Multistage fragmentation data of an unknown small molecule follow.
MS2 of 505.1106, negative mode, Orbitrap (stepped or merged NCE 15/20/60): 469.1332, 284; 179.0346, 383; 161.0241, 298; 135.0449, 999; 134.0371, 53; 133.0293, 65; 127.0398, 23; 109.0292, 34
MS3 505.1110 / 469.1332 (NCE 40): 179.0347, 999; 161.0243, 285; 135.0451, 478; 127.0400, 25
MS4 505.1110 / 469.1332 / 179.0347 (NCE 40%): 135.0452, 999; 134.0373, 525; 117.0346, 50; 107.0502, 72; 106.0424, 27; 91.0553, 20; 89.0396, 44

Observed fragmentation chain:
C21H26ClO12-, minus ClH gives C21H25O12-, minus C12H18O8 gives C9H7O4-
{"adduct": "[M+Cl]-", "formula": "C21H26O12", "class": "Cinnamic acids and derivatives / Hydroxycinnamic acids and derivatives", "smiles": "O=C(C=Cc1ccc(O)c(O)c1)OC1C(O)C=CC(OC2OC(CO)C(O)C(O)C2O)C1O"}
